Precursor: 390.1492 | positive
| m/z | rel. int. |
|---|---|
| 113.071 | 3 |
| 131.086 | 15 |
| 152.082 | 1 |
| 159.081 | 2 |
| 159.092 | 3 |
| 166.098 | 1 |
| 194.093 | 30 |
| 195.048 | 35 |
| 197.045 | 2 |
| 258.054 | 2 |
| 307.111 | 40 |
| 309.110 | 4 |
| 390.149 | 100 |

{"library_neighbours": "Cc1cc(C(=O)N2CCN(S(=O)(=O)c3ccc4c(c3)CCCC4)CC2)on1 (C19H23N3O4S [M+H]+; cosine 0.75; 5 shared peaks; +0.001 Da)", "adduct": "[M+H]+", "candidate_formulas": "C12H20F5N7S (-0.5 ppm), C14H18F3N7O3 (-1.0 ppm), C19H23N3O4S (+2.6 ppm), C12H23F3N5O4P (-5.3 ppm); 110 CHNOPSFCl formulas within 10 ppm", "formula": "C19H23N3O4S", "smiles": "Cc1cc(C(=O)N2CCN(S(=O)(=O)c3ccc4c(c3)CCCC4)CC2)no1", "instrument": "Bruker timsTOF Pro 2", "collision_energy": "20 eV", "ccs": "194.3"}
